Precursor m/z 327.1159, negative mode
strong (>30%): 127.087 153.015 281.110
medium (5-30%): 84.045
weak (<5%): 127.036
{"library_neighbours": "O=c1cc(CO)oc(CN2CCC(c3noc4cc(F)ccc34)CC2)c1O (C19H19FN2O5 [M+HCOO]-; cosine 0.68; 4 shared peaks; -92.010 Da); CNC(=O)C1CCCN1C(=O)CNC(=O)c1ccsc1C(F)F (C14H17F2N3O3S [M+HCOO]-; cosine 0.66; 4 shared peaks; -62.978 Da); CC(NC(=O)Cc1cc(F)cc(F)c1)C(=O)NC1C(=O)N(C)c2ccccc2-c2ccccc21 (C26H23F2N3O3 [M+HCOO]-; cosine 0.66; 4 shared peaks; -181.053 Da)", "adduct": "[M+HCOO]-", "candidate_formulas": "C14H16F2N2O2 (-1.0 ppm), C7H16F2N8S (-3.4 ppm), C9H14N8O3 (-4.2 ppm), C13H24Cl2O2 (+8.4 ppm), C14H19FN2OS (-8.9 ppm); 26 CHNOPSFCl formulas within 10 ppm", "formula": "C14H16F2N2O2", "fragments": "281.110 C14H15F2N2O2-; 127.087 C6H11N2O-; 84.045 C4H6NO-", "smiles": "CC1CN(C(=O)Cc2ccc(F)c(F)c2)CC1C(N)=O", "instrument": "Bruker timsTOF Pro 2", "collision_energy": "stepped 20/40/60 eV", "ccs": "172.3"}
